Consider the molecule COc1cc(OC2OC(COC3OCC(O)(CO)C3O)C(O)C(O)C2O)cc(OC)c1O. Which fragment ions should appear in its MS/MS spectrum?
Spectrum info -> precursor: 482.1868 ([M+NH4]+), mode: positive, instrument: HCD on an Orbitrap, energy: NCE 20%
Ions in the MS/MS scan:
mass:
297.098,285.098,267.087,249.076,237.076,213.076,195.066,183.066,171.065,165.055,150.076,145.050,133.050,115.039,97.028,87.044
RA:
10,9,40,6,13,39,36,5,100,6,12,6,61,52,11,9
